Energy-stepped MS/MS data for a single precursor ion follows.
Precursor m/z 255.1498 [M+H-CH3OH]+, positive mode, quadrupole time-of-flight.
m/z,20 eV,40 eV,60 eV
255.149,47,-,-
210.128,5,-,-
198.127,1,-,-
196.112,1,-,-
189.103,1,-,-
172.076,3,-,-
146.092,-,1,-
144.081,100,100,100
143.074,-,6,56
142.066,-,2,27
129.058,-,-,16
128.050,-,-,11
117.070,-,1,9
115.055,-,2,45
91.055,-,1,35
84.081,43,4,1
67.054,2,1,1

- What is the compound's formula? C17H22N2O2
- Elucidated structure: COC1(CNC(=O)Cc2c[nH]c3cc(C)ccc23)CCC1
- So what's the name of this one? N-[(1-methoxycyclobutyl)methyl]-2-(6-methyl-1H-indol-3-yl)acetamide
